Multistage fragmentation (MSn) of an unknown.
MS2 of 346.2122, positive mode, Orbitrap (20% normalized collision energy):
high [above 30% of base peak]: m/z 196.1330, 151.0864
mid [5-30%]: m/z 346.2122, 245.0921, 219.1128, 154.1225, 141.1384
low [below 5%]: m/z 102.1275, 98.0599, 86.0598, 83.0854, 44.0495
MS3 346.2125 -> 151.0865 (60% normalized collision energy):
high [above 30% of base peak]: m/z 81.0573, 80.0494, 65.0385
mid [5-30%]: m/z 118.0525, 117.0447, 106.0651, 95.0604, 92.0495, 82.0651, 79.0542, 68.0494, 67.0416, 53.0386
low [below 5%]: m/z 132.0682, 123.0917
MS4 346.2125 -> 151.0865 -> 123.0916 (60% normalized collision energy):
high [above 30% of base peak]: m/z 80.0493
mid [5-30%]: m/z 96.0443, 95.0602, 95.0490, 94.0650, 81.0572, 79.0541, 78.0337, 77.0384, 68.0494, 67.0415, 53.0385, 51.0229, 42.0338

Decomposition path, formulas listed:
C19H28N3O3+ -(C11H17NO2)-> C8H11N2O+ -(CO)-> C7H11N2+
- Ion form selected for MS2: [M+H]+
- Provide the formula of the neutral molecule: C19H27N3O3
- Annotation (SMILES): Cc1cnc2c(c1)N(C(=O)CC(C)NC(=O)C1CCCCC1)CCO2
